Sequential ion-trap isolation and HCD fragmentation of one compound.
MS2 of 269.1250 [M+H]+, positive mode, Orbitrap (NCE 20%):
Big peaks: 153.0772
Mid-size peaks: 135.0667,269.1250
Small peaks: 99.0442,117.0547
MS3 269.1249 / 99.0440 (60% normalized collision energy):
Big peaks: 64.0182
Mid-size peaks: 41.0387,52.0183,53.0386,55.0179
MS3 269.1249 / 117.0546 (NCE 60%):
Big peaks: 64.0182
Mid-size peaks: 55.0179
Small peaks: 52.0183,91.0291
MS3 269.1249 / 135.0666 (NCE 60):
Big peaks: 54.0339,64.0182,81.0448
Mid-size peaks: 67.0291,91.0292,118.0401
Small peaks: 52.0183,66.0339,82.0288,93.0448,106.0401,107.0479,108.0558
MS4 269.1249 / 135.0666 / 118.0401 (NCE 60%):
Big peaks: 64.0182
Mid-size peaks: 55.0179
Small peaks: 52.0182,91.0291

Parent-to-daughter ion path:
C11H17N4O4+, minus C6H10N4O2 gives C5H7O2+
C11H17N4O4+, minus C6H8N4O gives C5H9O3+
C11H17N4O4+, minus C5H10O4 gives C6H7N4+, minus H3N gives C6H4N3+
Give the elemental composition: C11H16N4O4
Tentative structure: OCC1OC(n2cnc3c2NC=NCC3O)CC1O
Name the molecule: pentostatin
Which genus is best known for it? Streptomyces
